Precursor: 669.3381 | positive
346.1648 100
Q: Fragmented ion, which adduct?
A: [2M+Na]+
Q: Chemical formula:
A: C18H21N5O
Q: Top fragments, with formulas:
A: 346.1648 C18H21N5NaO+
Q: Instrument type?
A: Bruker timsTOF Pro 2
Q: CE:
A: 20 eV
Q: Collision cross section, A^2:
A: 262.2
